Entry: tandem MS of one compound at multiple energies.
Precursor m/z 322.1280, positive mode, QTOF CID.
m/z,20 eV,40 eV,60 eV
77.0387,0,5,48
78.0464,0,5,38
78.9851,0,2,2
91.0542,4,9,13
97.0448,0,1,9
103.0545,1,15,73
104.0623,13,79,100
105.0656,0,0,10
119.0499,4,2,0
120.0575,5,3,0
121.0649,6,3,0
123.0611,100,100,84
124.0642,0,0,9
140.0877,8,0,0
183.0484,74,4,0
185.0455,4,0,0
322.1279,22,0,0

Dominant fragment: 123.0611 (C8H8F+) at low energy, 104.0623 (C8H8+) at high energy.
Adduct: [M+H]+
Formula: C17H20FNO2S
Smiles: Cc1ccc(CNC(CS(C)(=O)=O)c2ccccc2)cc1F
